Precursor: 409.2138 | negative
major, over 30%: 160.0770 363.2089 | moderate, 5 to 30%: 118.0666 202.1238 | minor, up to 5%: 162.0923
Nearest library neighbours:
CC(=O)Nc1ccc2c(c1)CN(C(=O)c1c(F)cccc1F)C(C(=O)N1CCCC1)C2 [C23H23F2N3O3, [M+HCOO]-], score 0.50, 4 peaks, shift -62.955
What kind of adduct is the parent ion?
[M+HCOO]-
Elemental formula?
C23H28N2O2
What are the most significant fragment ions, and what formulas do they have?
363.2089 C23H27N2O2-, 202.1238 C13H16NO-, 162.0923 C10H12NO-, 160.0770 C10H10NO-, 118.0666 C8H8N-
SMILES:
C1CCCC1C(=O)N(Cc1ccccc1)C(C)c1cccc(NC(C)=O)c1
Instrument:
Bruker timsTOF Pro 2
Which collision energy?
stepped 20/40/60 eV
CCS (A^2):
201.4
